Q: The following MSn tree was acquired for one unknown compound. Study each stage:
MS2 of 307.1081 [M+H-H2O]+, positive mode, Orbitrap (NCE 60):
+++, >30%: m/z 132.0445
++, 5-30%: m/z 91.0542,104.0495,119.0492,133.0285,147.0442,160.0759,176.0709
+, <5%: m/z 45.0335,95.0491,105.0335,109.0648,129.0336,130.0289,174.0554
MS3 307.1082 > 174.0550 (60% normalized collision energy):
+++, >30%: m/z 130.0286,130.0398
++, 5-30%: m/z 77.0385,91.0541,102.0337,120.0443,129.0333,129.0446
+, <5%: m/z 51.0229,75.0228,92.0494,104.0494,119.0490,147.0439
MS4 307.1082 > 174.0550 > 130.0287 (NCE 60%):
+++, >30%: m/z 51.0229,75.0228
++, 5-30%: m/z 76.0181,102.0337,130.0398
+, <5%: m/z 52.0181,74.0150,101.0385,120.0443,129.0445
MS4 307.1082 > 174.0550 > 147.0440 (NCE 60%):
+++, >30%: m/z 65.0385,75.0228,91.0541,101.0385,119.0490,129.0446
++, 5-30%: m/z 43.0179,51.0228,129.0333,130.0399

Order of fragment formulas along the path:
C18H15N2O3+ -(C8H7NO)-> C10H8NO2+ -(C2H4O)-> C8H4NO+
C18H15N2O3+ -(C8H7NO)-> C10H8NO2+ -(CHN)-> C9H7O2+
{"formula": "C18H16N2O4", "smiles": "O=C1c2ccccc2C(O)N1CCN1C(=O)c2ccccc2C1O"}
